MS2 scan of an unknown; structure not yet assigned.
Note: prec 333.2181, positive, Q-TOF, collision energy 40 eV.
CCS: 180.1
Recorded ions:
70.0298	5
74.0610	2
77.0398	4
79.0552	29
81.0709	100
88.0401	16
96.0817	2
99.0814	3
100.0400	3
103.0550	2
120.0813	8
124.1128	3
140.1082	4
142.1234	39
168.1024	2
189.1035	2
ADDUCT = [M+H]+
FORMULA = C19H28N2O3
SMILES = CCOC(CNC(=O)N1CCOCC2(CCC2)C1)c1ccccc1
NAME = N-(2-ethoxy-2-phenylethyl)-6-oxa-9-azaspiro[3.6]decane-9-carboxamide
